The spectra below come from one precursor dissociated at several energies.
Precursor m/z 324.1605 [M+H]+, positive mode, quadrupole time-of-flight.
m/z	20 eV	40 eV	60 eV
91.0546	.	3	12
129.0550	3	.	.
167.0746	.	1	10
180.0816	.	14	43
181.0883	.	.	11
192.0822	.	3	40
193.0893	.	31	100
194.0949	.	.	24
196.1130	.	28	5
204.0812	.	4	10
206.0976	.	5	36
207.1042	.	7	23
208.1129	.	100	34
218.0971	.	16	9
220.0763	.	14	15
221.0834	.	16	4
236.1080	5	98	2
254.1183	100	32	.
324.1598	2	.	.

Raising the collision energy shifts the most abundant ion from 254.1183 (C16H16NO2+) to 193.0893 (C14H11N+).
Formula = C20H21NO3
Smiles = C1Cc2ccccc2N(C(=O)COC(=O)C(C)C)c2ccccc21
